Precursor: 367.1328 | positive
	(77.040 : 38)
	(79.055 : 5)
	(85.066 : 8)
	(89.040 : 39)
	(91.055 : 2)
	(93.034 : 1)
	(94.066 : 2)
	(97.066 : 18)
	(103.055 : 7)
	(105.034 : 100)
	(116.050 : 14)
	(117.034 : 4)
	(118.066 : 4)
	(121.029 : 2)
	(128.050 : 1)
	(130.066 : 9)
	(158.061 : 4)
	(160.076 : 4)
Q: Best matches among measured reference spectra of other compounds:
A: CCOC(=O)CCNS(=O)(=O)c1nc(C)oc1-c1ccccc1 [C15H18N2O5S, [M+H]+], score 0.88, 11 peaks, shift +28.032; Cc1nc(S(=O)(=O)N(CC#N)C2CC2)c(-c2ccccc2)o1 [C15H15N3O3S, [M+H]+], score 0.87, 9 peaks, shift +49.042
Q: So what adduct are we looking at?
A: [M+H]+
Q: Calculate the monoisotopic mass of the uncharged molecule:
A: 366.1249
Q: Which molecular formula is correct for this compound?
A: C17H22N2O5S
Q: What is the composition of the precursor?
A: C17H23N2O5S+
Q: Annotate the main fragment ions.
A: 160.076 C10H10NO+; 130.066 C9H8N+; 118.066 C8H8N+; 116.050 C8H6N+; 97.066 C6H9O+; 85.066 C5H9O+; 79.055 C6H7+; 77.040 C6H5+
Q: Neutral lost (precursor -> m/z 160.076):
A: C7H13NO4S
Q: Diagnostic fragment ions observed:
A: 77.040 = phenyl
Q: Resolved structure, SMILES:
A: COCC1(CNS(=O)(=O)c2nc(C)oc2-c2ccccc2)CCCO1
Q: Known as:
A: N-{[2-(methoxymethyl)oxolan-2-yl]methyl}-2-methyl-5-phenyl-1,3-oxazole-4-sulfonamide
Q: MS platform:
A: Bruker timsTOF Pro 2
Q: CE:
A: 60 eV
Q: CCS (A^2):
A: 181.5
